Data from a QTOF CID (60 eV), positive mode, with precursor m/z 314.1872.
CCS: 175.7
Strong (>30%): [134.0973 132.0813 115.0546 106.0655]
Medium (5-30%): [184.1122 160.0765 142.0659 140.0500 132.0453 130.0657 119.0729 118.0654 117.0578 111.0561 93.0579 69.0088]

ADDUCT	[M+H]+
FORMULA	C18H23N3O2
GROUPS	amide, benzene ring
SMILES	CC(C)c1noc(CCCC(=O)N2c3ccccc3CC2C)n1
NAME	1-(2-methyl-2,3-dihydro-1H-indol-1-yl)-4-[3-(propan-2-yl)-1,2,4-oxadiazol-5-yl]butan-1-one
